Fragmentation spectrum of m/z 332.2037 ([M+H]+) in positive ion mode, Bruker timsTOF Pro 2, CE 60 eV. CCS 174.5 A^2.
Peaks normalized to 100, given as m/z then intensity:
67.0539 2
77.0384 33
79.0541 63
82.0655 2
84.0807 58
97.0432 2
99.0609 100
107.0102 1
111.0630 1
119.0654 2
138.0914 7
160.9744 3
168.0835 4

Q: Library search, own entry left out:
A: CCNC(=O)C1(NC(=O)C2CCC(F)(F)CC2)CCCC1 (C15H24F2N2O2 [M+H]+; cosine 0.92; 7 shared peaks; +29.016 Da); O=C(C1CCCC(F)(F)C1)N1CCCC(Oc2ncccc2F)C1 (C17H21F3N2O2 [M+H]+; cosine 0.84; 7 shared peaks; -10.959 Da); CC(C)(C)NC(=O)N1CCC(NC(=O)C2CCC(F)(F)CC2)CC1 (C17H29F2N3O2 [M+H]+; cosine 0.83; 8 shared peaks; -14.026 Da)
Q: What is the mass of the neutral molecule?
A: 331.1959
Q: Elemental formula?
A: C17H27F2NO3
Q: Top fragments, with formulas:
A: 99.0609 C6H8F+, 84.0807 C5H10N+, 79.0541 C6H7+
Q: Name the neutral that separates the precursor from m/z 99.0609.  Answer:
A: C11H20FNO3
Q: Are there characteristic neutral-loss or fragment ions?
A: 84.0807 = tetrahydropyridinium (piperidine type)
Q: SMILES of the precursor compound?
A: O=C(C1CCC(F)(F)CC1)N1CCC(OCC2CCOC2)CC1
